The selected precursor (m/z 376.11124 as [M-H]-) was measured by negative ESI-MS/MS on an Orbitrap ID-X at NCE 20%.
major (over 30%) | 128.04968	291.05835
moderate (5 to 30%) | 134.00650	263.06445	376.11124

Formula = C21H19N3O2S
Fragments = 291.05835 C17H11N2OS-; 263.06445 C16H11N2S-; 134.00650 C7H4NS-
Smiles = CC(C)NC(=O)Cn1cc(C(=O)c2cc3cccnc3s2)c2ccccc21
